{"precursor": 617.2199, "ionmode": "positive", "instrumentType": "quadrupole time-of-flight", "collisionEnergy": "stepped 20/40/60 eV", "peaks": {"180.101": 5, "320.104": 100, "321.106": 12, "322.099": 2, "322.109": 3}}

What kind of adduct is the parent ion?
[2M+Na]+
From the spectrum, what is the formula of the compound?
C13H19N3O3S
Tentative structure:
O=C(O)CCC1CCCN(C(=O)NCc2cscn2)C1
